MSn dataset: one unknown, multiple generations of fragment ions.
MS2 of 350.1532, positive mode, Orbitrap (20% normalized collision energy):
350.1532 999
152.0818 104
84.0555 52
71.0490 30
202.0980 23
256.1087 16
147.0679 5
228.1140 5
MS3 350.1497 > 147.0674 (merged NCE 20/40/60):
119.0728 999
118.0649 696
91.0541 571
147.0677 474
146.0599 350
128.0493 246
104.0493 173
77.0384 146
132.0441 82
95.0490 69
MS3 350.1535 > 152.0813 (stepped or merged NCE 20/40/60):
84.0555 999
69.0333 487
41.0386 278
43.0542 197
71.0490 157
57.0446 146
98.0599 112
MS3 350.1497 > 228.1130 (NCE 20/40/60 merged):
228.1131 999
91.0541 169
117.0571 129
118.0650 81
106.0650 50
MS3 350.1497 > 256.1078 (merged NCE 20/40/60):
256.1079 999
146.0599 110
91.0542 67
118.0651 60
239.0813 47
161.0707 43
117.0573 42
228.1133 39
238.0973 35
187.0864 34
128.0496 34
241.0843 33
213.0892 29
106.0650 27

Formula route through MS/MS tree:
C17H24N3O3S+ -(C10H14O2S)-> C7H10N3O+
Which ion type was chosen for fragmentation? [M+H]+
What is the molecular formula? C17H23N3O3S
Deduced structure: CC(C)(C)c1ccc(S(=O)(=O)Nc2cnn(C3CCOC3)c2)cc1
